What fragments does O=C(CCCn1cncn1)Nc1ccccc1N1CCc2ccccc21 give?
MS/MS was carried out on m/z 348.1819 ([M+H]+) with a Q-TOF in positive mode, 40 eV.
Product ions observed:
     Ion m/z       height
-------------------------
     110.072           17
     138.067           21
     209.109           47
     219.092           39
     220.100          100
     233.108           19
     261.139           32
     279.150           11
Ion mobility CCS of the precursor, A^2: 183.3
